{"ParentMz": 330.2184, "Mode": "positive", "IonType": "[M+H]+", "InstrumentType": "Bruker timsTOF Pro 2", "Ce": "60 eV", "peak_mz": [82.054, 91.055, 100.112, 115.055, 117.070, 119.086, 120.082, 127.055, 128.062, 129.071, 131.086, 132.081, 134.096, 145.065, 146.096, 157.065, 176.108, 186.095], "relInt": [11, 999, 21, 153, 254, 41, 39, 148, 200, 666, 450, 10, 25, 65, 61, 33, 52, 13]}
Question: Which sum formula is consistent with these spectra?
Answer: C19H27N3O2
Question: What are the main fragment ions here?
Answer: 145.065 C10H9O+; 131.086 C10H11+; 129.071 C10H9+; 128.062 C10H8+; 127.055 C10H7+; 117.070 C9H9+; 115.055 C9H7+; 91.055 C7H7+
Question: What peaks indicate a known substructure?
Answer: 91.055 = benzyl/tropylium
Question: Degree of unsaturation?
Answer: 8
Question: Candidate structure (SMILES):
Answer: C=CCC(CC)NC(=O)NCC1CC(=O)N(C)C1c1ccccc1
